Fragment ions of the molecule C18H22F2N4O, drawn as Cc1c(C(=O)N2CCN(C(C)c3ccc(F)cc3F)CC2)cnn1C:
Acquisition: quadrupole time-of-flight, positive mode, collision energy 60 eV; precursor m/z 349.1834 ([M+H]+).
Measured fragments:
75.0231(0.04)
101.0390(0.37)
121.0454(0.25)
123.0558(1.00)
129.0456(0.04)
141.0519(0.22)
